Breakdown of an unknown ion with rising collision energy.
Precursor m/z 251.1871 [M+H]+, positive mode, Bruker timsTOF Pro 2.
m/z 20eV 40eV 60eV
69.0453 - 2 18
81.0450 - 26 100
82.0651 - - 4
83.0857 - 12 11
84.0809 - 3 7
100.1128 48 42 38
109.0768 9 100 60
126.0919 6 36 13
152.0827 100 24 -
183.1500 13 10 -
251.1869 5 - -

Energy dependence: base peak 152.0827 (C7H10N3O+) at low CE -> 81.0450 (C4H5N2+) at high CE.
What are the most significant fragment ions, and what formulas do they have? 183.1500 C10H19N2O+, 152.0827 C7H10N3O+, 126.0919 C7H12NO+, 109.0768 C6H9N2+, 100.1128 C6H14N+, 83.0857 C6H11+, 81.0450 C4H5N2+, 69.0453 C3H5N2+. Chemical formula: C13H22N4O. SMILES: N1(C(=O)NCCCn2cccn2)CCC(C)CC1. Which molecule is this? 4-methyl-N-[3-(1H-pyrazol-1-yl)propyl]piperidine-1-carboxamide.
